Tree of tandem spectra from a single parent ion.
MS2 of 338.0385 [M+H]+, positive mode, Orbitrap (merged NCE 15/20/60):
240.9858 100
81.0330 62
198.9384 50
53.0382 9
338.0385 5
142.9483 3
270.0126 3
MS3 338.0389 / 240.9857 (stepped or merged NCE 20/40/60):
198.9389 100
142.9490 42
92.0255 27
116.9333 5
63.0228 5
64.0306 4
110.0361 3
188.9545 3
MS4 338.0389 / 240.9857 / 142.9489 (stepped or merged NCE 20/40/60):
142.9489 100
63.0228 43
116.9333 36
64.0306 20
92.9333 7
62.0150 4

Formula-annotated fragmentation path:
C15H17BrNO3+, minus C5H7NO gives C10H10BrO2+, minus C5H6O2 gives C5H4Br+
Q: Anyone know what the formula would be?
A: C15H16BrNO3
Q: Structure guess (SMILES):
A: CC(C)Oc1ccc(C(=O)NCc2ccco2)cc1Br
